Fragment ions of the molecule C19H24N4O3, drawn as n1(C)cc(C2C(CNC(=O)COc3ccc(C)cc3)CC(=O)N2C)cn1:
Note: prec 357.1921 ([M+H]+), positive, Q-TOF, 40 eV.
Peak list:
strong (>30%): 161.072 [C9H9N2O+] 133.077 [C8H9N2+] 110.060 [C6H8NO+] 135.093 [C8H11N2+] 192.114 [C10H14N3O+] 121.077 [C7H9N2+]
medium (5-30%): 149.072 [C8H9N2O+] 180.114 [C9H14N3O+] 95.061 [C5H7N2+] 164.119 [C9H14N3+] 82.065 [C5H8N+] 106.066 [C7H8N+]
CCS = 184.1
